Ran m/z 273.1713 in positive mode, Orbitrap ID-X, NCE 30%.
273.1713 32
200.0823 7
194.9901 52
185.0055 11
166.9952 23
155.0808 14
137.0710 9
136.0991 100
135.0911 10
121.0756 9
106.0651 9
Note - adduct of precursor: [M+H]+. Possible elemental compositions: C15H20N4O (+1.1 ppm), C15H28S2 (+2.9 ppm), C13H25N2O2P (-4.9 ppm); 5 CHNOPSFCl formulas within 5 ppm. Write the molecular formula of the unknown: C15H20N4O. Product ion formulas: 200.0823 C11H10N3O+, 137.0710 C7H9N2O+, 136.0991 C8H12N2+, 135.0911 C8H11N2+, 121.0756 C7H9N2+, 106.0651 C7H8N+. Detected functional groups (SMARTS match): amide; pyridine; pyrazole. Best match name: N-methyl-1-(propan-2-yl)-N-[1-(pyridin-4-yl)ethyl]-1H-pyrazole-3-carboxamide. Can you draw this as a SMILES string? c1cnccc1C(C)N(C)C(=O)c1ccn(C(C)C)n1.
